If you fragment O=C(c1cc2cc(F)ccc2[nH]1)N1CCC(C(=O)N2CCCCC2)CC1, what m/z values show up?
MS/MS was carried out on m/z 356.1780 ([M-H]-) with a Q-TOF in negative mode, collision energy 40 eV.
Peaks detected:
strong (>30%): 134.0412 177.0471
medium (5-30%): 159.0367 189.0463 356.1786
weak (<5%): 199.0666
Collision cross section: 184.2
